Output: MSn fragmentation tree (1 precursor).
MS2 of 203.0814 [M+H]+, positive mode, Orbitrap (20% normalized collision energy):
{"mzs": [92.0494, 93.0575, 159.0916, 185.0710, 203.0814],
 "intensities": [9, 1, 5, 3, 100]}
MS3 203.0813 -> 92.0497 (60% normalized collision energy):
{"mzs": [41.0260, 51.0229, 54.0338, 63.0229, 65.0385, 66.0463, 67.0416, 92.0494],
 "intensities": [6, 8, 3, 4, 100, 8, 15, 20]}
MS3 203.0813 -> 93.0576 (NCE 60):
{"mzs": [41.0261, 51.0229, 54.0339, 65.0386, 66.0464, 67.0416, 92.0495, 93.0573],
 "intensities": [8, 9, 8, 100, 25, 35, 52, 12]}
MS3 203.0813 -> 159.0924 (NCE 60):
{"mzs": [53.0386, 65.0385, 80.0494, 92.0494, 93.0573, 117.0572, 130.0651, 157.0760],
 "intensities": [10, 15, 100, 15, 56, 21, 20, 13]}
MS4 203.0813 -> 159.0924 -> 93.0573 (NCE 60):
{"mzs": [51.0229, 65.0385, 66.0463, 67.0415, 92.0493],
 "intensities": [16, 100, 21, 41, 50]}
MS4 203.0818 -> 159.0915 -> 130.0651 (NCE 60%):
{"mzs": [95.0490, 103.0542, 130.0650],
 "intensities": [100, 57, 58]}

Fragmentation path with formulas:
C11H11N2O2+ -(C5H5NO2)-> C6H6N+
C11H11N2O2+ -(C5H4NO2)-> C6H7N+
C11H11N2O2+ -(CO2)-> C10H11N2+ -(C4H4N)-> C6H7N+
C11H11N2O2+ -(CO2)-> C10H11N2+ -(CH3N)-> C9H8N+
formula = C11H10N2O2
smiles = O=C(O)c1cccn1Cc1cccnc1
